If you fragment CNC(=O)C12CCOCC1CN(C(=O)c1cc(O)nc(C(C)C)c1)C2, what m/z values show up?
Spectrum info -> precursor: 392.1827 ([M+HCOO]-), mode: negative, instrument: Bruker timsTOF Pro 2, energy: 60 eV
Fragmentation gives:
(94.0658, 35) "C6H8N-", (97.0654, 78) "C6H9O-", (108.0819, 331) "C7H10N-", (121.0536, 26) "C7H7NO-", (124.0771, 22) "C7H10NO-", (126.0925, 33) "C7H12NO-", (134.0606, 20) "C8H8NO-", (135.0687, 23) "C8H9NO-", (136.0768, 999) "C8H10NO-", (179.0831, 153) "C9H11N2O2-", (191.0835, 64) "C10H11N2O2-", (243.1147, 32) "C14H15N2O2-", (257.1301, 28) "C15H17N2O2-", (259.1459, 379) "C15H19N2O2-", (271.1447, 125) "C16H19N2O2-", (289.1565, 32) "C16H21N2O3-"
CCS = 195.2
